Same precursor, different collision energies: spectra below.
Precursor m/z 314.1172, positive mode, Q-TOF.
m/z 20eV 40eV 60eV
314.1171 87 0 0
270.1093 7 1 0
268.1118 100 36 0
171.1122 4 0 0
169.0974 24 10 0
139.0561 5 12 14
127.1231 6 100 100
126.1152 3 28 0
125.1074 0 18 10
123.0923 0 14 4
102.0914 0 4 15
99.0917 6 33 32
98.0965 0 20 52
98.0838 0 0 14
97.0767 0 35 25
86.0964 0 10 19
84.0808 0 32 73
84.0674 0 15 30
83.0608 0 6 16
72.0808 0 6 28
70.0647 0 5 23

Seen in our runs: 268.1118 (C12H18N3O2S+) tops the low-energy scan, 127.1231 (C7H15N2+) tops the high-energy scan.
Adduct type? [M+H]+. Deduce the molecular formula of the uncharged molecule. C13H19N3O4S. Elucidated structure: C(=O)(O)C(CC)N1CCN(S(=O)(=O)c2cccnc2)CC1.
